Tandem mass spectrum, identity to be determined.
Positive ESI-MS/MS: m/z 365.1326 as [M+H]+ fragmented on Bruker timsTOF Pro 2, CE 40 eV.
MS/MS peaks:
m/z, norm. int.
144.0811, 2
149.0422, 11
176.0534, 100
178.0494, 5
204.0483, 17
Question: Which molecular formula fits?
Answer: C21H20N2O2S
Question: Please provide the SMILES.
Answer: Cc1ccc(-c2csc(=O)n2CC(=O)N2CCCc3ccccc32)cc1
